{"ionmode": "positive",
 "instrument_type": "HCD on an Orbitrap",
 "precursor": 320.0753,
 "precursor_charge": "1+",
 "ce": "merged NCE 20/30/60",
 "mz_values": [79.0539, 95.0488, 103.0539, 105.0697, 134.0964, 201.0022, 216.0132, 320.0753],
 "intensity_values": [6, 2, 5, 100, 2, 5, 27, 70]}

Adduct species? [M+H]+. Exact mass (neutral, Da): 319.0684. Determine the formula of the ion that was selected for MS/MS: C15H19BrN3+. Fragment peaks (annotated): 216.0132 C7H11BrN3+, 201.0022 C7H10BrN2+, 105.0697 C8H9+, 103.0539 C8H7+, 79.0539 C6H7+. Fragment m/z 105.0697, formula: C8H9+. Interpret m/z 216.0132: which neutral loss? C8H8. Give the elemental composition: C15H18BrN3. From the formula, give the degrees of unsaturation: 8. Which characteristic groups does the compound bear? tertiary amine, benzene ring, pyrazole, aryl bromide. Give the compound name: 4-bromo-1-{[1-(1-phenylethyl)azetidin-3-yl]methyl}-1H-pyrazole. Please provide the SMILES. CC(c1ccccc1)N1CC(Cn2cc(Br)cn2)C1.
